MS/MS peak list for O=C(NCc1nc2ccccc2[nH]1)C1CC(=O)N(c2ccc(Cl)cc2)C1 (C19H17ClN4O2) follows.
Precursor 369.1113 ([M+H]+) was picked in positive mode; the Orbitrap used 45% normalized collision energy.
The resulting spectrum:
230.0926 9
194.0366 2
148.0865 3
140.0258 13
131.0598 100
